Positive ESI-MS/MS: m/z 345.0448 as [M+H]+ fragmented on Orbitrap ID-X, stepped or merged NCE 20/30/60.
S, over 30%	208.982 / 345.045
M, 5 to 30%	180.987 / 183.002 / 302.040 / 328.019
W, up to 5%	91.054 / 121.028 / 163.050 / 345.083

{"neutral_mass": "344.0386", "formula": "C17H13ClN2O2S", "smiles": "c1cc(C(N)=O)ccc1NC(=O)c1sc2cc(C)ccc2c1Cl"}
